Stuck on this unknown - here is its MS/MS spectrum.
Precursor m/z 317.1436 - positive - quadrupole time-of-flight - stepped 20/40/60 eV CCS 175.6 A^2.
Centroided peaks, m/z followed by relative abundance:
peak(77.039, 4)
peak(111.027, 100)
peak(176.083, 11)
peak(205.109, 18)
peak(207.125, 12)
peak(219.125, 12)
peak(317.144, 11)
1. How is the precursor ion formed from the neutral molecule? [M+H]+
2. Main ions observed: 207.125 C10H15N4O+, 205.109 C10H13N4O+, 111.027 C6H7S+
3. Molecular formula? C16H20N4OS
4. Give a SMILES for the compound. s1ccc(C)c1CN(C)Cc1nc(N)c2c(C)c(C)oc2n1
